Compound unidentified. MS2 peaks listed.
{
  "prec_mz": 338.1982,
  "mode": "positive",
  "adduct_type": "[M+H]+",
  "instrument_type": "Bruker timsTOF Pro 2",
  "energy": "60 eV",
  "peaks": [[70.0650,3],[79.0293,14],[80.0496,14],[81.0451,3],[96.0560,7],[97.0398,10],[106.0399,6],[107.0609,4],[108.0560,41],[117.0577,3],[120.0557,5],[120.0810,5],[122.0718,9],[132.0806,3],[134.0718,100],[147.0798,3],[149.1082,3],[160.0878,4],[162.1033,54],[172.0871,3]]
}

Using [M+H]+, the arithmetic 338.1982 - 1.0073 gives 337.1909 Da for M.
Tolerance 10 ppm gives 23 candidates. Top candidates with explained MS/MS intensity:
C16H24FN5O2 -1.4 ppm, 100%
C19H23N5O +2.0 ppm, 100%
C17H28N3O2P -2.9 ppm, 100%
C16H27N5OS -8.0 ppm, 100%
Equal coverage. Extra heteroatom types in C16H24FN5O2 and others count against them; C19H23N5O stands (+2.0 ppm, RDBE 11).
Reading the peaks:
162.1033 C9H12N3+, loss of C10H12N2O
134.0718 C7H8N3+, loss of C12H16N2O
122.0718 C6H8N3+, loss of C13H16N2O
108.0560 C5H6N3+, loss of C14H18N2O
96.0560 C4H6N3+, loss of C15H18N2O
80.0496 C5H6N+, loss of C14H18N4O
79.0293 C4H3N2+, loss of C15H21N3O
Assign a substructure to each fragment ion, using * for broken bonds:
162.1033 *C1CCCN(c2ncccn2)C1
96.0560 *N(*)c1ncccn1
80.0496 *c1ccccn1
79.0293 *c1ncccn1
The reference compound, O=C(C1CCCN(c2ncccn2)C1)N1CCCC1c1ccccn1, has the formula C19H23N5O.
